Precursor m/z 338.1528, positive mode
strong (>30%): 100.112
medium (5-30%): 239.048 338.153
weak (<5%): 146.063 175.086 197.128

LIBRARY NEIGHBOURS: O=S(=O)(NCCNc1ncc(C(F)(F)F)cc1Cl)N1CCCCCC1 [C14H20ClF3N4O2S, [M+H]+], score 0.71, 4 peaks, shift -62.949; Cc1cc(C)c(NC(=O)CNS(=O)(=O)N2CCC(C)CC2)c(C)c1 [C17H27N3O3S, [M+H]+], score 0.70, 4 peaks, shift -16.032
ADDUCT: [M+H]+
NEUTRAL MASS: 337.1460
FORMULA: C16H23N3O3S
FRAGMENTS: 239.048 C10H11N2O3S+; 100.112 C6H14N+
NAME: 4-methyl-N-(2-oxo-1-phenylpyrrolidin-3-yl)piperidine-1-sulfonamide
SMILES: C1CN(c2ccccc2)C(=O)C1NS(=O)(=O)N1CCC(C)CC1
INSTRUMENT: Orbitrap ID-X
COLLISION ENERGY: NCE 20
